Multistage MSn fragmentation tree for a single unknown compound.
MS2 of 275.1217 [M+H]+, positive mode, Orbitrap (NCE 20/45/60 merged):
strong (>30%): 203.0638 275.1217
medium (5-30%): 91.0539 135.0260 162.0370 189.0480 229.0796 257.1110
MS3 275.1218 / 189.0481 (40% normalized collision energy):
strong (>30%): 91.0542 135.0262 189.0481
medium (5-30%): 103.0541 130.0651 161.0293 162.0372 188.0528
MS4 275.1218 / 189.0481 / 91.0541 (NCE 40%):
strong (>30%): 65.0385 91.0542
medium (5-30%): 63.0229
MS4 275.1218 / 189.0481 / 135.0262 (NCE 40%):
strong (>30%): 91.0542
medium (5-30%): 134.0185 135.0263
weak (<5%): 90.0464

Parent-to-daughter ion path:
C15H19N2OS+, minus C5H10O gives C10H9N2S+, minus C2H2N2 gives C8H7S+
formula: C15H18N2OS
smiles: OC1CCCN(c2ncc(-c3ccccc3)s2)CC1
